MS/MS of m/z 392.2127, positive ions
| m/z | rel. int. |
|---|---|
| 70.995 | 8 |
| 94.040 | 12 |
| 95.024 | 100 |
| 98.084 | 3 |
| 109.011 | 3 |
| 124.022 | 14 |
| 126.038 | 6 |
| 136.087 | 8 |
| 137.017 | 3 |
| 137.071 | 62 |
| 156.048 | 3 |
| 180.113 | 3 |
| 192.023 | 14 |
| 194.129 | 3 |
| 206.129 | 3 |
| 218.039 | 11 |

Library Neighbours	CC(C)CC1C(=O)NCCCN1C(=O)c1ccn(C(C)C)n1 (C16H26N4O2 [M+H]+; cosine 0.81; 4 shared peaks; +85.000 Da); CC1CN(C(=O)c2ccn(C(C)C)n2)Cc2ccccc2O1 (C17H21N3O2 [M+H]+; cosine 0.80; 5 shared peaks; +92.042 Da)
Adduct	[M+H]+
Candidate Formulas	C10H30ClN9O5 (-1.1 ppm), C19H26F5N3 (+1.9 ppm), C19H29N5O2S (+3.1 ppm), C12H29F3N7O2P (-4.7 ppm), C15H31F2NO8 (+9.3 ppm); 60 CHNOPSFCl formulas within 10 ppm
Formula	C19H29N5O2S
Fragments	137.071 C7H9N2O+; 124.022 C6H6NS+; 95.024 C4H3N2O+
Groups	amide, methoxy, tertiary amine, pyrazole, thiazole
Smiles	COC(C)c1nc(CN2CCCN(C(=O)c3ccn(C(C)C)n3)CC2)cs1
Instrument	Bruker timsTOF Pro 2
Collision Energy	60 eV
Ccs	190.4
